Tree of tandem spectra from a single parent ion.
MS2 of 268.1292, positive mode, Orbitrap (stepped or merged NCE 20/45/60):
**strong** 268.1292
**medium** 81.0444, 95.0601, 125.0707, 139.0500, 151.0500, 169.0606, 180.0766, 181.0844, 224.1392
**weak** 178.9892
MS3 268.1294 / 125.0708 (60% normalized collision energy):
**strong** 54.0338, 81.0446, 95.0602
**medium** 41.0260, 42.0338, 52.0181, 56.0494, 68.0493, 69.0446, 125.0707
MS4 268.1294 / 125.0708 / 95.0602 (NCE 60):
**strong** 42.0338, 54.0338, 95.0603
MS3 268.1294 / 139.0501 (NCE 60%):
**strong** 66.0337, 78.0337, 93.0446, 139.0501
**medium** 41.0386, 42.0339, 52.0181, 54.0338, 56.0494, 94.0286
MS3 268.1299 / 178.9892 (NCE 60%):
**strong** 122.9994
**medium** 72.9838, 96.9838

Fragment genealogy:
C12H18N3O4+, minus C6H9NO3 gives C6H9N2O+, minus CH2O gives C5H7N2+
C12H18N3O4+, minus C6H11NO2 gives C6H7N2O2+
{"adduct": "[M+H]+", "formula": "C12H17N3O4", "smiles": "CCCN(CC(=O)O)C(=O)c1cnc2n1CCOC2"}
